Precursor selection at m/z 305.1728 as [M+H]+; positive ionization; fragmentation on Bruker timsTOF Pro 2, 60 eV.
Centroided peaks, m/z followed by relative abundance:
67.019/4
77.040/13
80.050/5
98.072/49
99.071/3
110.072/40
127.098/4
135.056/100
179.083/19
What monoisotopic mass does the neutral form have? 304.1648. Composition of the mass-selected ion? C14H21N6O2+. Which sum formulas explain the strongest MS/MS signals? 135.056 C7H7N2O+, 110.072 C5H8N3+, 98.072 C4H8N3+. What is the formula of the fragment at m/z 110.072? C5H8N3+. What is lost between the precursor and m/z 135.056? C7H14N4O. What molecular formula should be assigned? C14H20N6O2. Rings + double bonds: 8. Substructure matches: amide; pyrazole. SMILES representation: Cc1nnc(CNC(=O)c2n[nH]c3c2CC(C)OC3C)n1C.
